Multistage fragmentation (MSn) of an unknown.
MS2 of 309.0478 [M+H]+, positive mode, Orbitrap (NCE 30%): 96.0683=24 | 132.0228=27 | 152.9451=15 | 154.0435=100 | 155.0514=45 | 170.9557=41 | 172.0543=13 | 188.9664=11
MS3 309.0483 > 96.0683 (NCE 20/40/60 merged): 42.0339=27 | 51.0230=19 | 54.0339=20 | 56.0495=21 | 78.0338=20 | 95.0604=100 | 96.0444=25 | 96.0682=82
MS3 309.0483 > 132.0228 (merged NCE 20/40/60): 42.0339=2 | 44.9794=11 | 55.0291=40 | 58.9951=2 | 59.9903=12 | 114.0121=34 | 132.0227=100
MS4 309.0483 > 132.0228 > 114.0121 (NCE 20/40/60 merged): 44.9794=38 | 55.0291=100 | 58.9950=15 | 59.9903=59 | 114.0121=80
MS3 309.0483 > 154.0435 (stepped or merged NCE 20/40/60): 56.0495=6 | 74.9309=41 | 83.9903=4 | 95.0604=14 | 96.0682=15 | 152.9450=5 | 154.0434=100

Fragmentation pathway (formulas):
C12H13N4O2S2+ -(C6H5NO2S)-> C6H8N3S+
Molecular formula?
C12H12N4O2S2
2D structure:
C=CCn1c(CSc2ccccc2[N+](=O)[O-])n[nH]c1=S
